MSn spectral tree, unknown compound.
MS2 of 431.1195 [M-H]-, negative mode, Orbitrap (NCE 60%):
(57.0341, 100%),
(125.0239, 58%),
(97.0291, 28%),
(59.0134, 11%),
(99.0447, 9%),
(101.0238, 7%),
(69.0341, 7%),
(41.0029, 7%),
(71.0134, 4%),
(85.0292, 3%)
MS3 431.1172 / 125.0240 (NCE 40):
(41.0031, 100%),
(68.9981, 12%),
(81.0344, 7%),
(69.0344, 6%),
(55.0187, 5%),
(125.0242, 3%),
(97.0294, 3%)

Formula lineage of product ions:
C18H23O12-, minus C12H18O9 gives C6H5O3-
Best-fit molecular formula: C18H24O12
Assign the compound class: Lipids and lipid-like molecules > Saccharolipids
Name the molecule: Licoagroside B
Enter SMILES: Cc1occc(=O)c1OC1OC(COC(=O)CC(C)(O)CC(=O)O)C(O)C(O)C1O
Predominant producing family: Fabaceae
